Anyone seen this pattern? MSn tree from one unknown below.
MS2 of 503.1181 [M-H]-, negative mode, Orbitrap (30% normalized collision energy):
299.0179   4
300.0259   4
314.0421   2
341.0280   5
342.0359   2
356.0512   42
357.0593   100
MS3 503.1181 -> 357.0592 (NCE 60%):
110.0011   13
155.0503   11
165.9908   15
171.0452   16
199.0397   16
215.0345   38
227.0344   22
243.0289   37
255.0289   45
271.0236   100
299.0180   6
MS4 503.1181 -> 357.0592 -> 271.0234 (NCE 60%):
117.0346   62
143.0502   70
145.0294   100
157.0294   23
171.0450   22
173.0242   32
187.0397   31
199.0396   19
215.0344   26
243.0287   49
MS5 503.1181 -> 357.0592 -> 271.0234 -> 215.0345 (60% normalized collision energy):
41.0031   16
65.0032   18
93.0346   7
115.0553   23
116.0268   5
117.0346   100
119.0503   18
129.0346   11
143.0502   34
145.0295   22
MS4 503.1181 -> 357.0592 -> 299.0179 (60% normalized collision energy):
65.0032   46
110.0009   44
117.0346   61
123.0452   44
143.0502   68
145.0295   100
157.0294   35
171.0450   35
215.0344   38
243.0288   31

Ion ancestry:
C24H23O12- -(C6H10O4)-> C18H13O8- -(C4H6O2)-> C14H7O6- -(C2O2)-> C12H7O4-
C24H23O12- -(C6H10O4)-> C18H13O8- -(C3H6O)-> C15H7O7-
1. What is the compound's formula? C24H24O12
2. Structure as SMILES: COc1cc(O)c2c(=O)c(OC3OC(C)C(O)C(O)C3O)c(-c3ccc(O)cc3)oc2c1OC(C)=O
